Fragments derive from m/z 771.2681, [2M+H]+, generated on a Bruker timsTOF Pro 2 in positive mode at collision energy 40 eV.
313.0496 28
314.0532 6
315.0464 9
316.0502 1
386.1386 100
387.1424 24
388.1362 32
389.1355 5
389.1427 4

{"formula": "C19H20ClN5O2", "precursor_ion": "C38H41Cl2N10O4+"}
